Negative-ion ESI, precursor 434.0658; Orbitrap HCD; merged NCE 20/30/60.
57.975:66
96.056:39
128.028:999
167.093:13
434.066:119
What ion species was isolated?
[M-H]-
Molecular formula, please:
C18H22BrN5OS
Functional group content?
tertiary amine, benzene ring, piperazine, thiazole, aryl bromide
Proposed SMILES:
n12nc(CC)nc1sc(C(c1cccc(Br)c1)N1CCN(C)CC1)c2O
